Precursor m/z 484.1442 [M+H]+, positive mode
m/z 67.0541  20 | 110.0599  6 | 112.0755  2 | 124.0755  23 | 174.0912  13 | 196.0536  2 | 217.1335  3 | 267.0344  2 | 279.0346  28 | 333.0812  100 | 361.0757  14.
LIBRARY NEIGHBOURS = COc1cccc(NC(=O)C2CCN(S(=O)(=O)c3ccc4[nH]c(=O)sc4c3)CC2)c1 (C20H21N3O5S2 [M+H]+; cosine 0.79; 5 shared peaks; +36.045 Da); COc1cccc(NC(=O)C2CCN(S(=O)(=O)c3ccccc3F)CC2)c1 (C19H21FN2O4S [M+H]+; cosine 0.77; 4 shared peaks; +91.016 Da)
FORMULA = C23H22FN5O4S
FRAGMENTS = 333.0812 C15H14FN4O2S+, 279.0346 C11H8FN4O2S+, 174.0912 C11H12NO+, 124.0755 C7H10NO+, 110.0599 C6H8NO+, 67.0541 C5H7+
SMILES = COc1ccc(NC(=O)C2CCN(C(=O)c3nnc(C(=O)Nc4ccc(F)cc4)s3)CC2)cc1
NAME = 1-{5-[(4-FLUOROPHENYL)CARBAMOYL]-1,3,4-THIADIAZOLE-2-CARBONYL}-N-(4-METHOXYPHENYL)PIPERIDINE-4-CARBOXAMIDE
INSTRUMENT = Orbitrap ID-X
COLLISION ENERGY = NCE 30
